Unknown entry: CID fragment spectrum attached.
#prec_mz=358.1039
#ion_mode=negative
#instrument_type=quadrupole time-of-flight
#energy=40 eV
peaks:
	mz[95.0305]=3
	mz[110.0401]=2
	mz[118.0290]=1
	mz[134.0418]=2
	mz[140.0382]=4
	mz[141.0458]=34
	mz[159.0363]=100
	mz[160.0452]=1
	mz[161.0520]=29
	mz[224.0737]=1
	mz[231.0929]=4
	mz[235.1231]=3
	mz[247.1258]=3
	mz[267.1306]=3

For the [M-H]- case the neutral comes to 358.1039 + 1.0073 = 359.1112 Da.
94 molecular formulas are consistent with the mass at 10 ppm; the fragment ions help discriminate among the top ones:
C15H19F2N3O3S -1.0 ppm, 100%
C18H18FN3O2S +2.2 ppm, 100%
C15H17ClF3N5 -3.6 ppm, 100%
Equal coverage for C18H18FN3O2S and C15H17ClF3N5 in the MS/MS; the formula we report is C18H18FN3O2S (+2.2 ppm, RDBE 11).
Major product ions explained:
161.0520 C9H6FN2-, loss of C9H11NO2S
159.0363 C9H4FN2-, loss of C9H13NO2S
141.0458 C9H5N2-, loss of C9H12FNO2S
140.0382 C9H4N2-, loss of C9H13FNO2S
95.0305 C6H4F-, loss of C12H13N3O2S
Possible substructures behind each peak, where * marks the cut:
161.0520 *c1cnn(-c2ccccc2F)c1
159.0363 *c1cnn(-c2ccccc2F)c1
141.0458 *c1cnn(-c2ccccc2*)c1
140.0382 *c1cnn(-c2ccccc2*)c1
Final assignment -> 1-(2-fluorophenyl)-N-[2-(propan-2-yl)phenyl]-1H-pyrazole-4-sulfonamide, C18H18FN3O2S, CC(C)c1ccccc1NS(=O)(=O)c1cnn(-c2ccccc2F)c1
